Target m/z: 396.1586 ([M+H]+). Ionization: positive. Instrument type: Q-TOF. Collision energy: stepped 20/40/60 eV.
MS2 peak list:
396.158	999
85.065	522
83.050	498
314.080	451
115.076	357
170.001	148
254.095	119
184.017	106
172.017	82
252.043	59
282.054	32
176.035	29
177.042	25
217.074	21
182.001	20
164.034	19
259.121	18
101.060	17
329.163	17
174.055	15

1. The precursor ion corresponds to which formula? C20H27ClNO5+
2. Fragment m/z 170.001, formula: C7H5ClNO2+
3. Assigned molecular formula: C20H26ClNO5
4. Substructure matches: amide, methoxy, benzene ring, aryl chloride
5. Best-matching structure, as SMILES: COC(C(=O)N(c1cc2c(cc1Cl)OCO2)C1CCCCC1)C1CCOC1
